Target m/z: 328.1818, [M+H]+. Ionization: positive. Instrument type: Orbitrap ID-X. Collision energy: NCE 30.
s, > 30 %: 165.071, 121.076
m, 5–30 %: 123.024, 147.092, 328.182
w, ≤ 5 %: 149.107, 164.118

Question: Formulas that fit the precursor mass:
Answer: C19H22FN3O (-0.5 ppm), C13H30ClN3O2S (-0.6 ppm), C11H24ClF2N7 (-1.4 ppm), C21H26ClN (-2.6 ppm); 15 CHNOPSFCl formulas within 5 ppm
Question: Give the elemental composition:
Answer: C19H22FN3O
Question: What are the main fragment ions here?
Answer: 165.071 C10H10FO+; 123.024 C7H4FO+; 121.076 C7H9N2+
Question: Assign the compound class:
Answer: Organooxygen compounds / Carbonyl compounds
Question: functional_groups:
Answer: ketone, tertiary amine, benzene ring, pyridine, piperazine, aryl fluoride
Question: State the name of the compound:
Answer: Azaperone
Question: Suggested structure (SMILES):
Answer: c1cc(C(=O)CCCN2CCN(c3ccccn3)CC2)ccc1F
